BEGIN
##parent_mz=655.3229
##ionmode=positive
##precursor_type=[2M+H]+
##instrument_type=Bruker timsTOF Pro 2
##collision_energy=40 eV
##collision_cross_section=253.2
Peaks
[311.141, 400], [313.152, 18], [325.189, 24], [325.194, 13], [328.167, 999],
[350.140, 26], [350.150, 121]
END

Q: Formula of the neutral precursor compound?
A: C18H21N3O3
